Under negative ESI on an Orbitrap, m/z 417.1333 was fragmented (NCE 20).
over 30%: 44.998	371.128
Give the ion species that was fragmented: [M+HCOO]-. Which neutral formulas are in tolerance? C19H21ClN4O2 (-0.6 ppm), C13H22F2N2O8 (+1.8 ppm), C12H18ClFN10O (+3.6 ppm); 54 CHNOPSFCl formulas within 5 ppm. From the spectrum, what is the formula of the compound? C19H21ClN4O2. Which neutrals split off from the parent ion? CH2O2 (formic acid from the adduct) to 371.128. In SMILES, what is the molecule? c1cc(NC)cc(C(=O)NC2CCN(C(=O)c3ccncc3)CC2)c1Cl.
